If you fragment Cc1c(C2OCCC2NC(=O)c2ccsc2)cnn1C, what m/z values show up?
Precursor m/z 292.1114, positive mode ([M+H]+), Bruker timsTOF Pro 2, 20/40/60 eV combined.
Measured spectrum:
mz,intensity,formula
110.991,100,C5H3OS+
196.043,27,C9H10NO2S+
164.119,19,C9H14N3+
82.995,11,C4H3S+
292.112,6,C14H18N3O2S+
109.077,5,C6H9N2+
274.101,4,C14H16N3OS+
97.077,4,C5H9N2+
165.103,4,C9H13N2O+
147.092,3,C9H11N2+
198.042,2,
